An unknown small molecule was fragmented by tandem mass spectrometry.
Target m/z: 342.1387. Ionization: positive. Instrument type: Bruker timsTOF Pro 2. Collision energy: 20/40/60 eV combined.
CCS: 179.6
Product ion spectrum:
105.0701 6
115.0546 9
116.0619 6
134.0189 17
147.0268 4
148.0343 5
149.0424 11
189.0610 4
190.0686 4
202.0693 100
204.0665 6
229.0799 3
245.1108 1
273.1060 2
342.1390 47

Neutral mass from [M+H]+: 342.1387 - 1.0073 = 341.1314 Da.
Accurate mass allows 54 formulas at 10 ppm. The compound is C17H19N5OS (+1.1 ppm, 11 rings plus double bonds).
Proposed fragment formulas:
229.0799 C13H13N2S+, loss of C4H7N3O
202.0693 C12H12NS+, loss of C5H8N4O
190.0686 C11H12NS+, loss of C6H8N4O
189.0610 C11H11NS+, loss of C6H9N4O
Portions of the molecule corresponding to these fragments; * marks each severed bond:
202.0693 *CCc1nc(-c2ccccc2)c(C)s1
190.0686 *Cc1nc(-c2ccccc2)c(C)s1
189.0610 *Cc1nc(-c2ccccc2)c(C)s1
Structure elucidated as c1(-c2ccccc2)nc(CCNC(=O)C(C)n2cncn2)sc1C; its formula is C17H19N5OS.
